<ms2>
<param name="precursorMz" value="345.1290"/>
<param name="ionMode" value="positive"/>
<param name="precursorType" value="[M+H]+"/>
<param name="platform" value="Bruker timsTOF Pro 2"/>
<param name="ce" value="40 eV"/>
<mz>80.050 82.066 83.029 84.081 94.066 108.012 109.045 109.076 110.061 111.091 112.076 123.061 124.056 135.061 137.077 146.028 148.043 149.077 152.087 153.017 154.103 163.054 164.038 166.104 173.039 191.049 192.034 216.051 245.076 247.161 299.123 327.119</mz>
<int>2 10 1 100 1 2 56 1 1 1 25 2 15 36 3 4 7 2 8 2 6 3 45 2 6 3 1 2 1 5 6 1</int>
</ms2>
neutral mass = 344.1206
precursor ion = C15H22FN2O4S+
fragments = 164.038 C5H10NO3S+; 109.045 C7H6F+; 84.081 C5H10N+
diagnostic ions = 109.045 = fluorobenzyl, 84.081 = tetrahydropyridinium (piperidine type)
formula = C15H21FN2O4S
rdbe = 6
groups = carboxylic acid; sulfonamide; benzene ring; piperidine; aryl fluoride
name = 1-{[3-(3-fluorophenyl)propyl]sulfamoyl}piperidine-3-carboxylic acid
smiles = O=C(O)C1CCCN(S(=O)(=O)NCCCc2cccc(F)c2)C1
